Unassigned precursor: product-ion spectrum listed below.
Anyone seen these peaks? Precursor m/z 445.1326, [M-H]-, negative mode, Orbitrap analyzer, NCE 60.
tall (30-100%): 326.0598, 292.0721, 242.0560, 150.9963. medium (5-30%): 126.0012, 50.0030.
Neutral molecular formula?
C24H22N4O3S
Tentative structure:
O=C(Nc1nc2c(s1)CN(Cc1ccccc1)CC2)c1cccc(N2C(=O)CCC2=O)c1
